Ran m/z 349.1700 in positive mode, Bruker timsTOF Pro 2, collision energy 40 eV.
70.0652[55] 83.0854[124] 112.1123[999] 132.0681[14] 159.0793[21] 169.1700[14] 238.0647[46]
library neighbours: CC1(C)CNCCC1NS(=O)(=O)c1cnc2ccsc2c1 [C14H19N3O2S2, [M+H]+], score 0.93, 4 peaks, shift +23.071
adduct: [M+H]+
formula: C17H24N4O2S
smiles: CC1CCNCCC1Nc1cnn(-c2ccccc2S(C)(=O)=O)c1
